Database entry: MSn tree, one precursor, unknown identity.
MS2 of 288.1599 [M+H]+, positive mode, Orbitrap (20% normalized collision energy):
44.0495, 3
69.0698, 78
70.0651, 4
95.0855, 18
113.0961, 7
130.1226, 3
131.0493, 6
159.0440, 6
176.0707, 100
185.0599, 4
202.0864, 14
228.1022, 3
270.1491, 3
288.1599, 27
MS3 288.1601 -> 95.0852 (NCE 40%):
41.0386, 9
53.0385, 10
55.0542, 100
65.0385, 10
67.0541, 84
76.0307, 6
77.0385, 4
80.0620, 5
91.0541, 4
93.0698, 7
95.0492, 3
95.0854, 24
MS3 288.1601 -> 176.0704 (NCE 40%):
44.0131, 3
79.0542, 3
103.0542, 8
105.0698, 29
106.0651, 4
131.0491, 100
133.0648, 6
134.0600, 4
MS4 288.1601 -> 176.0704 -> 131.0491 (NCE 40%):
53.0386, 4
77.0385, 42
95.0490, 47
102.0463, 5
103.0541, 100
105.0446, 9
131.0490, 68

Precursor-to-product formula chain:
C17H22NO3+ -(C10H11NO3)-> C7H11+
C17H22NO3+ -(C7H12O)-> C10H10NO2+ -(CH3NO)-> C9H7O+
formula	C17H21NO3
smiles	CC1CC(NC(=O)Cc2coc3ccccc23)CC(C)O1
